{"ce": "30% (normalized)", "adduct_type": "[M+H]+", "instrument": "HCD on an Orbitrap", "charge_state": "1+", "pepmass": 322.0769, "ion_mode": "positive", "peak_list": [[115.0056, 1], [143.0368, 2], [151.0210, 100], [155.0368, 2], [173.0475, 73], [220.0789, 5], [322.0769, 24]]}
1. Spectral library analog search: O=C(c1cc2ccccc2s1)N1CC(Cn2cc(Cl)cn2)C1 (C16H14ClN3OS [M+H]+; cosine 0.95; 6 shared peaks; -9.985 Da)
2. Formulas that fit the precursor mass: C14H16N3O2PS (-1.4 ppm), C15H16ClN3OS (-2.0 ppm), C11H19Cl2F2NO3 (-4.3 ppm), C10H18F3NO3S2 (+5.0 ppm); 37 CHNOPSFCl formulas within 5 ppm
3. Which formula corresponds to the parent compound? C15H16ClN3OS
4. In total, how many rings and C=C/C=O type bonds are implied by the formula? 9
